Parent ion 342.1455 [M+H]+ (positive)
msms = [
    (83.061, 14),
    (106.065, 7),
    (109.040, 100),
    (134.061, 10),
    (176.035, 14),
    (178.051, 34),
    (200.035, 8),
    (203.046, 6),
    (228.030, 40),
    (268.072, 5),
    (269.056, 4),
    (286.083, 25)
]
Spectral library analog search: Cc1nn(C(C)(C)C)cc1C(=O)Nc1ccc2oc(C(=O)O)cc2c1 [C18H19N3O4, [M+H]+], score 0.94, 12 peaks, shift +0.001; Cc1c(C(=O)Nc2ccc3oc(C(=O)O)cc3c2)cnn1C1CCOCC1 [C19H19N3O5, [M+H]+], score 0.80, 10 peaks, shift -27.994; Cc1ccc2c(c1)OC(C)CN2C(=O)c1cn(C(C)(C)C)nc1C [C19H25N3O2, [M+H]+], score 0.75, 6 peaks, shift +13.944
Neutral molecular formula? C18H19N3O4
Key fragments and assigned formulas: 286.083 C14H12N3O4+, 268.072 C14H10N3O3+, 178.051 C9H8NO3+, 176.035 C9H6NO3+, 134.061 C8H8NO+, 109.040 C5H5N2O+, 106.065 C7H8N+, 83.061 C4H7N2+
In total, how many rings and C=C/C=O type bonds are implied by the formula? 11
Can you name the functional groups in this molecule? carboxylic acid; amide; benzene ring; furan; pyrazole
Any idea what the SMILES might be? Cc1c(C(=O)Nc2ccc3oc(C(=O)O)cc3c2)cnn1C(C)(C)C
Instrument: Bruker timsTOF Pro 2
Energy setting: 40 eV
CCS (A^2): 190.4
